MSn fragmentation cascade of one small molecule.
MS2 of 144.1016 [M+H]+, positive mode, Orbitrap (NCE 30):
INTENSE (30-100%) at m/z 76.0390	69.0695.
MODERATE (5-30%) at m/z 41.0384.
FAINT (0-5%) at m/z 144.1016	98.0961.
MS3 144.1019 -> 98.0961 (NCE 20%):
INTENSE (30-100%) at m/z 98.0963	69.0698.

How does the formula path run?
C7H14NO2+ -(CH2O2)-> C6H12N+
{"formula": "C7H13NO2", "smiles": "O=C(O)CNC1CCCC1", "name": "2-(cyclopentylamino)acetic acid"}
